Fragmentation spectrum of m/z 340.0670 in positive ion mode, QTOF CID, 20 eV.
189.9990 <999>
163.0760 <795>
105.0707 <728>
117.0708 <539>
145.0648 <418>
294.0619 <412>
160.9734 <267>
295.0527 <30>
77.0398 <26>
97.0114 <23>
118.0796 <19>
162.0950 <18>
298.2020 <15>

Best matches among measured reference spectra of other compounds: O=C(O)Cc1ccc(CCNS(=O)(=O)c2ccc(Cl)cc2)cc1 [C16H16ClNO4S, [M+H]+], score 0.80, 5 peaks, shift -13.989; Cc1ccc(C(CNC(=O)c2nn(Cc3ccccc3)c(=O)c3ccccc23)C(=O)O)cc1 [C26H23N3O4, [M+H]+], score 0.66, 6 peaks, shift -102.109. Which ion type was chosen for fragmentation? [M+H]+. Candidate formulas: C15H17NO4S2 (-0.5 ppm), C9H18N5O3PS2 (+2.5 ppm), C12H10FN5O6 (-5.3 ppm), C18H11ClFN3O (+6.7 ppm); 96 CHNOPSFCl formulas within 10 ppm. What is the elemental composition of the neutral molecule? C15H17NO4S2. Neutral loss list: CH2O2 (formic acid (or H2O + CO)) to 294.0619. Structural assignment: Cc1ccc(S(=O)(=O)NCCc2ccc(CC(=O)O)cc2)s1.
